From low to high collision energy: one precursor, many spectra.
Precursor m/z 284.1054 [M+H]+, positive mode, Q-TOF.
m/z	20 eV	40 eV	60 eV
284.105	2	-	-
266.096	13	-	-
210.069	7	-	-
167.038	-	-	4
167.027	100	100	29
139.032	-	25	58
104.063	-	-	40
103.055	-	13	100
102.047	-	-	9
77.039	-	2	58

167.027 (C9H8ClO+) is most intense at low collision energy but is overtaken by 103.055 (C8H7+) at high collision energy.
FRAGMENTS	266.096 C14H17ClNO2+; 167.027 C9H8ClO+; 139.032 C8H8Cl+; 104.063 C8H8+; 103.055 C8H7+; 77.039 C6H5+
FORMULA	C14H18ClNO3
SMILES	Cc1cc(Cl)c(C(=O)NC(C)C(C)C(=O)O)cc1C
